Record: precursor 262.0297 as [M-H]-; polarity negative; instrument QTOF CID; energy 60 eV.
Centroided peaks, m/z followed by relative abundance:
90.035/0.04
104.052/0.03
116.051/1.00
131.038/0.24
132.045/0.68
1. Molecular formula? C11H9N3O3S
2. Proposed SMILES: Cc1cc(C#N)ccc1S(=O)(=O)Nc1ccon1
3. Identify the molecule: 4-cyano-2-methyl-N-(1,2-oxazol-3-yl)benzene-1-sulfonamide
